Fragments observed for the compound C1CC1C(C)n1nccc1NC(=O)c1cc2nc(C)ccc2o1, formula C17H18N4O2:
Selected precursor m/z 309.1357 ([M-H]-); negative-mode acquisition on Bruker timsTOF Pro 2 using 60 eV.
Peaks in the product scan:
dominant [30-100%] | 132.046 [C8H6NO-]
intermediate [5-30%] | 90.035 [C6H4N-]	131.038
minor [0-5%] | 88.019 [C6H2N-]	89.026 [C6H3N-]	89.039	104.049 [C7H6N-]
CCS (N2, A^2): 180.2
